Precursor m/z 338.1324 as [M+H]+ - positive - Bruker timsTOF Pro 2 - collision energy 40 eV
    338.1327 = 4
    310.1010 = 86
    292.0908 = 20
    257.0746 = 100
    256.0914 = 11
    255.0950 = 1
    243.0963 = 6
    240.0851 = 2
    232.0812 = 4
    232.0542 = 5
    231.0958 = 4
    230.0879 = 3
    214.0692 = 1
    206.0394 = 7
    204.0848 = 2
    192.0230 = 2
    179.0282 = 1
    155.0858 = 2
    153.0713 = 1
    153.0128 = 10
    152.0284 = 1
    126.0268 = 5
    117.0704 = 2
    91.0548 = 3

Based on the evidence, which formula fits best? C19H19N3OS. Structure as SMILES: N#CC1(C(=O)Nc2nc3c(s2)CC(c2ccccc2)CC3)CCC1.
